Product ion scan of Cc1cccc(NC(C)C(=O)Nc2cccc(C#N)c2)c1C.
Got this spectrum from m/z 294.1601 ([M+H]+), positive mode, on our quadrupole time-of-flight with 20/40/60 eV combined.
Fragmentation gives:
77.039 ... 4; 79.054 ... 4; 91.054 ... 4; 103.054 ... 3; 105.070 ... 7; 106.065 ... 9; 118.065 ... 6; 120.081 ... 4; 121.089 ... 9; 132.081 ... 6; 133.089 ... 9; 148.112 ... 100
CCS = 179.4
